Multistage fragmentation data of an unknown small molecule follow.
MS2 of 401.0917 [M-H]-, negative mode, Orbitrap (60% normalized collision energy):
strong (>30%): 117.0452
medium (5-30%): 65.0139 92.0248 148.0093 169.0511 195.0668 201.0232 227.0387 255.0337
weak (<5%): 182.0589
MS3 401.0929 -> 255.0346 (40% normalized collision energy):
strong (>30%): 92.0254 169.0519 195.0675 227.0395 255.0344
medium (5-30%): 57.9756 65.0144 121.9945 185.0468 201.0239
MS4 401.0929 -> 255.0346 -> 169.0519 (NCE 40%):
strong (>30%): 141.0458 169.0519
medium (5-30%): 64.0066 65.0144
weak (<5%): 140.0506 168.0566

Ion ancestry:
C19H13N8OS- -(C7H6N4)-> C12H7N4OS-
Question: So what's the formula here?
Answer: C19H14N8OS
Question: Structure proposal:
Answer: O=c1cc(CSc2nnnn2-c2ccccc2)nc2nc(-c3ccccc3)[nH]n12
Question: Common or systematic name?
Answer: 2-phenyl-5-{[(1-phenyl-1H-tetrazol-5-yl)sulfanyl]methyl}[1,2,4]triazolo[1,5-a]pyrimidin-7(4H)-one
